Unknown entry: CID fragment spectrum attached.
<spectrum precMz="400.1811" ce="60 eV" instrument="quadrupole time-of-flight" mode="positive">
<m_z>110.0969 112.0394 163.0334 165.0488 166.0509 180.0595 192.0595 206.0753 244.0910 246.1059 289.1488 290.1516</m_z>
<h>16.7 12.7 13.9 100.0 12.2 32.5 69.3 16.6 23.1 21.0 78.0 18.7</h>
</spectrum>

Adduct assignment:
[M+H]+
Provide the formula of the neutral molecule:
C20H25N5O2S
SMILES:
CCc1cc2c(N3CC4CN(C(=O)C5CCNC5=O)CC4(C)C3)ncnc2s1
